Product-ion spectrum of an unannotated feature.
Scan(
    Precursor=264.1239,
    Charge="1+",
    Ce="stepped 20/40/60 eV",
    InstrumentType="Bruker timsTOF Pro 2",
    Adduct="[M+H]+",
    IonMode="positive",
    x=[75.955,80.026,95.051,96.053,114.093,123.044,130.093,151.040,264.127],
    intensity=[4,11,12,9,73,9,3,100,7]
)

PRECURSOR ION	C14H18NO4+
FORMULA	C14H17NO4
GROUPS	amide, phenol, methoxy, benzene ring, morpholine
SMILES	c1cc(OC)cc(C(=O)N2CCOCC23CC3)c1O
NAME	4-methoxy-2-{7-oxa-4-azaspiro[2.5]octane-4-carbonyl}phenol
